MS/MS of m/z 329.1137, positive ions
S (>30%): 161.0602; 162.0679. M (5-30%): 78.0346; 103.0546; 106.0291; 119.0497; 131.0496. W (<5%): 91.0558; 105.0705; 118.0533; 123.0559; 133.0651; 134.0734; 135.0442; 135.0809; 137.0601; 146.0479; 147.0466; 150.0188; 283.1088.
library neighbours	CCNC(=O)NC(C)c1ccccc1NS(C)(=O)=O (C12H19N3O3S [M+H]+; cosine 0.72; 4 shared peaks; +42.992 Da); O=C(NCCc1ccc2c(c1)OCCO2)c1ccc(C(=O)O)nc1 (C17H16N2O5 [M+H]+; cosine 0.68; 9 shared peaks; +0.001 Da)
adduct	[M+H]+
neutral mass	328.1059
formula	C17H16N2O5
groups	carboxylic acid; amide; methoxy; benzene ring; pyridine
smiles	COc1cccc2c1OCC(NC(=O)c1ccc(C(=O)O)nc1)C2
instrument	Bruker timsTOF Pro 2
collision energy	40 eV
ccs	183.6
